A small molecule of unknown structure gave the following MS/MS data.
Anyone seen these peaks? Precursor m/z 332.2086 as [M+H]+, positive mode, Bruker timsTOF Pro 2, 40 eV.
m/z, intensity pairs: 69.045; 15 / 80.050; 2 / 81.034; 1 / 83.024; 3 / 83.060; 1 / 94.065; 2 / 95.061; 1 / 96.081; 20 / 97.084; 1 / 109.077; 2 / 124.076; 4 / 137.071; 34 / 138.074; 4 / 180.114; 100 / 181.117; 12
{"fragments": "180.114 C9H14N3O+, 137.071 C7H9N2O+, 124.076 C7H10NO+, 96.081 C6H10N+, 69.045 C3H5N2+", "formula": "C17H25N5O2", "smiles": "Cc1noc(C2CCN(CC3CCOC3c3ccnn3C)CC2)n1", "name": "4-(3-methyl-1,2,4-oxadiazol-5-yl)-1-{[(2R,3S)-2-(1-methyl-1H-pyrazol-5-yl)oxolan-3-yl]methyl}piperidine"}
